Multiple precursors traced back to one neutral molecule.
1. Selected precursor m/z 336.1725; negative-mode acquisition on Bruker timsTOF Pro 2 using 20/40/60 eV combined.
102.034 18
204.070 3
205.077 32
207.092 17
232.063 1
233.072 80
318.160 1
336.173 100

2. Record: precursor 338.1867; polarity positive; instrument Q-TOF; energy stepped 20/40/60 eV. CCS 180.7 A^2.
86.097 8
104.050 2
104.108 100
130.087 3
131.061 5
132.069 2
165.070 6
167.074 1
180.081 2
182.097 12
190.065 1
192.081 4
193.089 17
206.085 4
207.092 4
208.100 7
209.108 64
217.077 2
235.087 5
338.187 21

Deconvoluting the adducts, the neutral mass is 337.1798 from 336.1725 as [M-H]-; 337.1794 from 338.1867 as [M+H]+.
FORMULA: C20H23N3O2
FRAGMENTS: from the [M+H]+ precursor, 209.108 C14H13N2+, 208.100 C14H12N2+, 193.089 C14H11N+, 104.108 C5H14NO+, 86.097 C5H12N+
SMILES: CCN(C(=O)Nc1c(-c2ccccc2)[nH]c2ccccc12)C(C)CO
